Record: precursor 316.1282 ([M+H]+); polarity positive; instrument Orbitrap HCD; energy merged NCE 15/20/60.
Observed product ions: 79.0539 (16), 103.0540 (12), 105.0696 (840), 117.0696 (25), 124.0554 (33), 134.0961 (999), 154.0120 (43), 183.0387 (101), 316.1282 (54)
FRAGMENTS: 183.0387 C8H8FN2S+; 154.0120 C7H5FNS+; 134.0961 C9H12N+; 124.0554 C7H7FN+; 105.0696 C8H9+
FORMULA: C17H18FN3S
RDBE: 10
GROUPS: tertiary amine, aniline nitrogen, benzene ring, aryl fluoride
SMILES: c1cc(N2CN(CCc3ccccc3)CNC2=S)ccc1F
NAME: 1-(4-fluorophenyl)-5-(2-phenylethyl)-1,3,5-triazinane-2-thione
